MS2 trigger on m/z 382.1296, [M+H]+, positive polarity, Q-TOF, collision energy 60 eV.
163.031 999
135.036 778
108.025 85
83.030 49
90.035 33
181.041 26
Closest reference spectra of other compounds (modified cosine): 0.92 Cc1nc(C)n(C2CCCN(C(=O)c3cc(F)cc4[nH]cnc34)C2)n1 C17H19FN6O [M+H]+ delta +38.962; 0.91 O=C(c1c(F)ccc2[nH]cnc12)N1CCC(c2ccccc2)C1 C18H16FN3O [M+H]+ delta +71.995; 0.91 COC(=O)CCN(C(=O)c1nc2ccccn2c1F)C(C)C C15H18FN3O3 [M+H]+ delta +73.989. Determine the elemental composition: C17H15F4N5O. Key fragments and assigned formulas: 163.031 C8H4FN2O+. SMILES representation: C1(n2ccc(C(F)(F)F)n2)CCN(C(=O)c2nc3ccccn3c2F)CC1. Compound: 1-{3-fluoroimidazo[1,2-a]pyridine-2-carbonyl}-4-[3-(trifluoromethyl)-1H-pyrazol-1-yl]piperidine.
